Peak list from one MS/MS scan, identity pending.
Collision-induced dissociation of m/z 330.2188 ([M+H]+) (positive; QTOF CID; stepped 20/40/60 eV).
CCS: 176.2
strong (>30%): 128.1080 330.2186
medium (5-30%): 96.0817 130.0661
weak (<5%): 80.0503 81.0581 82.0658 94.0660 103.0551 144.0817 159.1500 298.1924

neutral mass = 329.2103
precursor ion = C19H28N3O2+
fragments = 130.0661 C9H8N+; 128.1080 C7H14NO+; 96.0817 C6H10N+
formula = C19H27N3O2
rdbe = 8
groups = amide; methoxy; tertiary amine; benzene ring; indole; pyrrolidine
name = 3-(1H-indol-5-yl)-N-{[(2S,4S)-4-methoxy-1-methylpyrrolidin-2-yl]methyl}-N-methylpropanamide
smiles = COC1CC(CN(C)C(=O)CCc2ccc3[nH]ccc3c2)N(C)C1
